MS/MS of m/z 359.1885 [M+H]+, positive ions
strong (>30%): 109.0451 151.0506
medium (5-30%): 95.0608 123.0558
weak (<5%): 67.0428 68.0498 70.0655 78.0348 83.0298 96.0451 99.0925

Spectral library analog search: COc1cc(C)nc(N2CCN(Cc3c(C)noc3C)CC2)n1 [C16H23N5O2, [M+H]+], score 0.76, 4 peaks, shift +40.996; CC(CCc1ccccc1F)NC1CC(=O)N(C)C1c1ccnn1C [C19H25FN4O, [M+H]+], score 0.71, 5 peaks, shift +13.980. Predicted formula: C19H23FN4O2. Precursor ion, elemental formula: C19H24FN4O2+. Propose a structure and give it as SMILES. Cn1cccc(NC(=O)N2CCCN(Cc3ccc(F)cc3)CC2)c1=O. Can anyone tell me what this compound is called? 4-[(4-fluorophenyl)methyl]-N-(1-methyl-2-oxo-1,2-dihydropyridin-3-yl)-1,4-diazepane-1-carboxamide. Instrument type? Bruker timsTOF Pro 2. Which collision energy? 60 eV. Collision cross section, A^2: 179.4.
